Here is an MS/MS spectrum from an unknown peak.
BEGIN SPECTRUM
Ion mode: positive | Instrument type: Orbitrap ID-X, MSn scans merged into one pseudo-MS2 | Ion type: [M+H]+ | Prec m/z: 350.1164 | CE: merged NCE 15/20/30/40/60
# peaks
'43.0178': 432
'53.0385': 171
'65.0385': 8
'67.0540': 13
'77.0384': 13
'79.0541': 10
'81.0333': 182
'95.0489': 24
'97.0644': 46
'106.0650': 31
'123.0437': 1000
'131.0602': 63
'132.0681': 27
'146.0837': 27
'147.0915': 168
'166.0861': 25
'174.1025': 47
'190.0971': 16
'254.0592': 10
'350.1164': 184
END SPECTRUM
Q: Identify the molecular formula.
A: C16H19N3O4S
Q: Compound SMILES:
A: Cc1cc(C(=O)NCCN2c3ccccc3N(C)S2(=O)=O)c(C)o1
